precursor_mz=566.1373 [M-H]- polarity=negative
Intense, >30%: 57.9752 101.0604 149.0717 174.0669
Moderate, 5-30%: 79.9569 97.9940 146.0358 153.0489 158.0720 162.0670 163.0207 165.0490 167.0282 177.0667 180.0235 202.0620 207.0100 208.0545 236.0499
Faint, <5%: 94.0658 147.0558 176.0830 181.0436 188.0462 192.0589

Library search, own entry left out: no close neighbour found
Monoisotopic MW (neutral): 567.1458
Elemental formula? C23H29N5O8S2
Give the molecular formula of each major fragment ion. 236.0499 C10H10N3O2S-; 208.0545 C9H10N3OS-; 180.0235 C7H6N3OS-; 163.0207 C7H5N3S-; 153.0489 C7H9N2S-; 149.0717 C8H9N2O-; 101.0604 C5H9O2-; 57.9752 CNS-
Determine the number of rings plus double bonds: 12
Which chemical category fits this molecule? Lactams / Beta lactams
Functional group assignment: ester, amide, lactam, carbamate, thioether, thiazole
Molecular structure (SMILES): CCC=C(C(=O)NC1C(=O)N2C(C(=O)OCOC(=O)C(C)(C)C)=C(COC(N)=O)CSC12)c1csc(N)n1
Best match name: Cefcapene pivoxil
MS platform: Orbitrap ID-X
Energy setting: NCE 60%
